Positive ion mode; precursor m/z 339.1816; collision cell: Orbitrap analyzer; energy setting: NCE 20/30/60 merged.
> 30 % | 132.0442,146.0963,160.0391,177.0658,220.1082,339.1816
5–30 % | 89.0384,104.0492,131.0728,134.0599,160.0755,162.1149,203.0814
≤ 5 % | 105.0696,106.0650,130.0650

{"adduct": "[M+H]+", "formula": "C19H22N4O2", "fragments": "220.1082 C11H14N3O2+; 203.0814 C11H11N2O2+; 177.0658 C9H9N2O2+; 160.0755 C10H10NO+; 160.0391 C9H6NO2+; 146.0963 C10H12N+; 132.0442 C8H6NO+; 131.0728 C9H9N+", "smiles": "CN1CCN(C(=O)c2ccc(CNC(N)=O)cc2)Cc2ccccc21"}
